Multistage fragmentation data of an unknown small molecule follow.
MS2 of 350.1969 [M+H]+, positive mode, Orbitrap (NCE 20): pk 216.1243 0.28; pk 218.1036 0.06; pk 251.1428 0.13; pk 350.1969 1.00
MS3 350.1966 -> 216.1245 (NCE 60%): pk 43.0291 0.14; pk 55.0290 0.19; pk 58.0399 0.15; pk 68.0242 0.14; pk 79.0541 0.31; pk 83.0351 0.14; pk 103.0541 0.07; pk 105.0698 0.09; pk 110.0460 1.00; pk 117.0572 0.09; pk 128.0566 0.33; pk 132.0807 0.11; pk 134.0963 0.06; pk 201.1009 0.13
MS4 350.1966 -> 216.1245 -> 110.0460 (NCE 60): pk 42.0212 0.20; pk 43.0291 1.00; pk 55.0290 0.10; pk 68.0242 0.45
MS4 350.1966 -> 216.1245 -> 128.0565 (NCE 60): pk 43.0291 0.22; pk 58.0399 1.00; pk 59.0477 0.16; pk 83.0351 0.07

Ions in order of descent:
C20H24N5O+ -(C9H10O)-> C11H14N5+ -(C8H10)-> C3H4N5+
Question: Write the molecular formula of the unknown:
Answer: C20H23N5O
Question: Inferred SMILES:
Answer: CCc1ccc(C2CC(c3ccccc3OC)n3nc(N)nc3N2)cc1
